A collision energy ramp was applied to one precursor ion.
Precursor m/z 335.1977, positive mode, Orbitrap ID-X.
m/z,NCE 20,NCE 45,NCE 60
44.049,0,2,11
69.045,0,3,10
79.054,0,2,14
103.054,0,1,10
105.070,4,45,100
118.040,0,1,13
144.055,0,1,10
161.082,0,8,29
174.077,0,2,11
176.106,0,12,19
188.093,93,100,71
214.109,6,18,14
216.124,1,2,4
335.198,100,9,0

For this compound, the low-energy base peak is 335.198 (C19H23N6+) and the high-energy base peak is 105.070 (C8H9+).
1. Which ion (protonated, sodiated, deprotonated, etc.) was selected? [M+H]+
2. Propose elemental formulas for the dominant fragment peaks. 214.109 C11H12N5+; 188.093 C9H10N5+; 176.106 C9H12N4+; 174.077 C8H8N5+; 161.082 C8H9N4+; 144.055 C8H6N3+; 118.040 C6H4N3+; 105.070 C8H9+
3. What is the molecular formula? C19H22N6
4. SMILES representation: c1ccc(CCN2CCN(c3cc(-n4ccnc4)ncn3)CC2)cc1
